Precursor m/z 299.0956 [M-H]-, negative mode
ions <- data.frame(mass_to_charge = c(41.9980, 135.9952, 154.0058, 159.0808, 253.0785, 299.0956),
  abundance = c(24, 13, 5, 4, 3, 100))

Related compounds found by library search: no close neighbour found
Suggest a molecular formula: C17H17ClN2O
PRECURSOR_FORMULA: C17H16ClN2O-
Any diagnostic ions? 41.9980 = cyanate
Proposed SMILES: Cc1cc(C)c(C=NNC(=O)c2cccc(Cl)c2)c(C)c1
Which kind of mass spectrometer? Orbitrap ID-X
Which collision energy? stepped or merged NCE 20/45/60
